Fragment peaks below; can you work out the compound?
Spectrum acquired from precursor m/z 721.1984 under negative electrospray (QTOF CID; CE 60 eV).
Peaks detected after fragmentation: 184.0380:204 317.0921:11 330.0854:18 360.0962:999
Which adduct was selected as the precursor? [2M-H]-
Which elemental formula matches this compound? C18H14F3N3O2
In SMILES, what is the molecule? C(F)(F)(F)c1ccc2cc(C(=O)Nc3cnc4c(c3)COCC4)[nH]c2c1
